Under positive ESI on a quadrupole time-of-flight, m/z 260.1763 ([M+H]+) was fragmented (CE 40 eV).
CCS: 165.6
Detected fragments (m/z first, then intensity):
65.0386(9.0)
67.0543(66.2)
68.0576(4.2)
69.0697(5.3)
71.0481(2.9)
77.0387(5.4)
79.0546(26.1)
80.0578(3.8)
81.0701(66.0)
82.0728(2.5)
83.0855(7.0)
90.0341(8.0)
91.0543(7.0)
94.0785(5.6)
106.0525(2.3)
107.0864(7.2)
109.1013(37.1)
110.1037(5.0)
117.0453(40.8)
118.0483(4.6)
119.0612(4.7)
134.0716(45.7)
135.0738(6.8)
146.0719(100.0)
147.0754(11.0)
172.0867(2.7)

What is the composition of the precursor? C15H22N3O+. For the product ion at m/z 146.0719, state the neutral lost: C7H14O. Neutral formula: C15H21N3O. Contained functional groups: aniline nitrogen; nitrile; pyridine. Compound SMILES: Cc1nc(NCC2CCOC(C)(C)C2)ccc1C#N.
